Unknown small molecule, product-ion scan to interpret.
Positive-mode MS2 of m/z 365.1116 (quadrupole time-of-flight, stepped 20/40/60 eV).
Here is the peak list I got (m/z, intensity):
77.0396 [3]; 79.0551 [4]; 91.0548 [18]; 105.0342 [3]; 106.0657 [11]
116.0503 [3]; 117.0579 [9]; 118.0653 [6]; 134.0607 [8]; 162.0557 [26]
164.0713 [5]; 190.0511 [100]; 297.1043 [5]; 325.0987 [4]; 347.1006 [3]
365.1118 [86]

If [M+H]+ is correct, the neutral compound is 365.1116 - 1.0073 = 364.1043 Da.
My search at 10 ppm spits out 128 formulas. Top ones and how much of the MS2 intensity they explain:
C11H15F3N8OS +0.4 ppm, 100%
C13H19ClF2N6S -1.4 ppm, 99%
C18H15F3N2O3 +2.3 ppm, 98%
Candidates C18H15F3N2O3 and C11H15F3N8OS share identical fragment coverage; final call C18H15F3N2O3 (+2.3 ppm, RDBE 11).
MS2 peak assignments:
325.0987 C18H14FN2O3+, loss of F2H2
190.0511 C10H8NO3+, loss of C8H8F3N
118.0653 C8H8N+, loss of C10H8F3NO3
What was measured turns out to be O=C(Nc1ccccc1CC(F)(F)F)c1cccc(N2CCOC2=O)c1, i.e. C18H15F3N2O3.
